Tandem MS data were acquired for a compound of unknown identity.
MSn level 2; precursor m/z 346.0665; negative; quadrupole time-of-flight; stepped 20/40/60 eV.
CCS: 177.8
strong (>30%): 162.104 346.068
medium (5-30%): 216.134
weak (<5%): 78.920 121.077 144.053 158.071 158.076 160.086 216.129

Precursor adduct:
[M-H]-
Neutral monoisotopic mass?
347.0746
What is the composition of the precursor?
C15H17BrN5-
Which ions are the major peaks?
162.104 C9H12N3-; 160.086 C9H10N3-
What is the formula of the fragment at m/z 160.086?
C9H10N3-
What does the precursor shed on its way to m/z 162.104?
C6H5BrN2
Suggest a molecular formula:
C15H18BrN5
Sum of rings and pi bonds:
9
Moieties:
pyridine, pyrimidine, aryl bromide
Suggested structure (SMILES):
Cc1nc2c(c(NCc3cc(Br)cnc3N)n1)CCCC2
Molecule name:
N-[(2-amino-5-bromopyridin-3-yl)methyl]-2-methyl-5,6,7,8-tetrahydroquinazolin-4-amine
